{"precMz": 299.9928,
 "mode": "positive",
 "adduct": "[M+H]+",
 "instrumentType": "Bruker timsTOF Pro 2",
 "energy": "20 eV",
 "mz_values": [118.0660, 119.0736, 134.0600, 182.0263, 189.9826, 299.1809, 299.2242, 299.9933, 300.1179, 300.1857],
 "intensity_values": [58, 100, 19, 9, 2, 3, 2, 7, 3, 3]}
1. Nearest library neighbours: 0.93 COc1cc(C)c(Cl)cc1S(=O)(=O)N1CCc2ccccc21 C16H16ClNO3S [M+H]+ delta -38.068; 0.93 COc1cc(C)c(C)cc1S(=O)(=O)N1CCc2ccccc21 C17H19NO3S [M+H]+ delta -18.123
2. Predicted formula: C12H10ClNO2S2
3. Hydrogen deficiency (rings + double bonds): 8
4. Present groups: aniline nitrogen; sulfonamide; benzene ring; thiophene; aryl chloride
5. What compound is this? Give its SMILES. O=S(=O)(c1ccc(Cl)s1)N1CCc2ccccc21
